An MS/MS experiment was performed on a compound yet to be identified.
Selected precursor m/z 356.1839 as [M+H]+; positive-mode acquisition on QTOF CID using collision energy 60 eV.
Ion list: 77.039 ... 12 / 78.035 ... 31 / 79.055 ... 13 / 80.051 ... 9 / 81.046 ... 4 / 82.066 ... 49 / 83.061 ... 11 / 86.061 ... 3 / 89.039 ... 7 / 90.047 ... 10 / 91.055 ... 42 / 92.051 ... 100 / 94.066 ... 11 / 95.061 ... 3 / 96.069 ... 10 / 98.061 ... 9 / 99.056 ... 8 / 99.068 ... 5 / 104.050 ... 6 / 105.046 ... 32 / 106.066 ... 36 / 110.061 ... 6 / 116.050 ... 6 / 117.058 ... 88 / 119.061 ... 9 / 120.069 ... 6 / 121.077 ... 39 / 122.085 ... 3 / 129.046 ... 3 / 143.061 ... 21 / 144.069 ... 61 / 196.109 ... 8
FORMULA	C17H21N7O2
SMILES	Cn1cc(OC2CN(Cc3cn(Cc4cccnc4)nn3)CC2O)cn1
